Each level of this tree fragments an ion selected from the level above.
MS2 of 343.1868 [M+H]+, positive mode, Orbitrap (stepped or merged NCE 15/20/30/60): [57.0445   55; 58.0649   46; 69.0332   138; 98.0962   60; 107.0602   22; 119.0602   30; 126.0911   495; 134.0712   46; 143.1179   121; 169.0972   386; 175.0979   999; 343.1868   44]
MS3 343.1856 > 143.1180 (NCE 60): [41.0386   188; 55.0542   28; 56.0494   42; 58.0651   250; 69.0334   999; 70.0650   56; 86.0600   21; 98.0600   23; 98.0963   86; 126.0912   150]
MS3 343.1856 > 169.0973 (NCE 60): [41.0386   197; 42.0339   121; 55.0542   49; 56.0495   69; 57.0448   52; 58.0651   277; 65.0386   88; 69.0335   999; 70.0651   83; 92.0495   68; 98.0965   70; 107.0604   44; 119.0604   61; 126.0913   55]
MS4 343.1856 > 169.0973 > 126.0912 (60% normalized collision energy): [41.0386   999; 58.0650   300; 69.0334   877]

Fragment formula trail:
C17H23N6O2+ -(C10H8N4O)-> C7H15N2O+
C17H23N6O2+ -(C9H10N4)-> C8H13N2O2+ -(CHNO)-> C7H12NO+
formula: C17H22N6O2
smiles: Cc1nc(-c2cccc(NC(=O)NC(C)CN3CCCC3=O)c2)n[nH]1
